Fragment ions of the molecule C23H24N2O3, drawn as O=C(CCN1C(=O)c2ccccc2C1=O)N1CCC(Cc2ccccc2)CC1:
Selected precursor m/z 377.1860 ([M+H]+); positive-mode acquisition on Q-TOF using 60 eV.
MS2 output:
77.039 31
91.055 108
105.034 40
117.071 38
130.029 37
131.086 20
133.029 150
160.040 999
176.144 87
Collision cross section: 197.6
